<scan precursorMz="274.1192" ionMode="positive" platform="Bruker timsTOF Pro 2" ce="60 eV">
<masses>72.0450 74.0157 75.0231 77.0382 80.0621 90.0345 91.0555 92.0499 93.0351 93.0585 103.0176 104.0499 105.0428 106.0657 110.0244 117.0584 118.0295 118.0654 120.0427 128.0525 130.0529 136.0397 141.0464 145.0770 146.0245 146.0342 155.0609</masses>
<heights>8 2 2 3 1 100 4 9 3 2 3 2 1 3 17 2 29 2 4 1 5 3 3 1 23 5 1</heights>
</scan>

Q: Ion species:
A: [M+H]+
Q: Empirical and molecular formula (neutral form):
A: C14H15N3O3
Q: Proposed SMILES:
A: Cc1cc(C(=O)Nc2cccc(C(=O)N(C)C)c2)no1
Q: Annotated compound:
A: N-[3-(dimethylcarbamoyl)phenyl]-5-methyl-1,2-oxazole-3-carboxamide
